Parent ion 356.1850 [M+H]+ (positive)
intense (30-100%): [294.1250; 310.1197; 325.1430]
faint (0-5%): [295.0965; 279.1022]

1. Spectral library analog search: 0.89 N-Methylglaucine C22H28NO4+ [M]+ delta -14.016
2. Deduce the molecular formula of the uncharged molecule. C21H25NO4
3. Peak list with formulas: 325.1430 C20H21O4+, 310.1197 C19H18O4+, 294.1250 C19H18O3+
4. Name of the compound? Glaucine
5. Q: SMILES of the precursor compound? COc1cc2c(cc1OC)-c1c(OC)c(OC)cc3c1C(C2)N(C)CC3
6. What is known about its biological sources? Glaucium flavum, Berberis integerrima, among others
7. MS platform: Orbitrap ID-X
8. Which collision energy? 30% (normalized)
